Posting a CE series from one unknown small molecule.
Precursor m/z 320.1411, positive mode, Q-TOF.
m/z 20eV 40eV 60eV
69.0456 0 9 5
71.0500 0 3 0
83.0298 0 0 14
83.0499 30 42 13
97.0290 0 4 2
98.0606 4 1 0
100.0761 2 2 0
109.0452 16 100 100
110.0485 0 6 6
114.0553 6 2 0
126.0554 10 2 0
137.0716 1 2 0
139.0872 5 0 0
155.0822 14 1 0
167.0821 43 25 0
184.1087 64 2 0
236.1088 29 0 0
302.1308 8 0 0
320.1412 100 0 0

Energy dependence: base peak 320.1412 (C16H19FN3O3+) at low CE -> 109.0452 (C7H6F+) at high CE.
- By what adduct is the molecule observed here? [M+H]+
- MolecularFormula: C16H18FN3O3
- Suggested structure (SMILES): Cc1noc(C2OCCC2CNC(=O)Cc2ccccc2F)n1
